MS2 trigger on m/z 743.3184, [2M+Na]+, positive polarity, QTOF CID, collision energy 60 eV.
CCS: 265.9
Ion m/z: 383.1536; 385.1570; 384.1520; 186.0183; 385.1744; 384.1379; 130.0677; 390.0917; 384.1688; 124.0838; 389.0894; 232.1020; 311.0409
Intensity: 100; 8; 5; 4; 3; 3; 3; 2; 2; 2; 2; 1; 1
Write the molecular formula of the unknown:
C20H22F2N2O2
Interpreted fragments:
383.1536 C20H22F2N2NaO2+
Q: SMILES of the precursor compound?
CC1CN(C(=O)NCCc2c(F)cccc2F)CC(c2ccccc2)O1
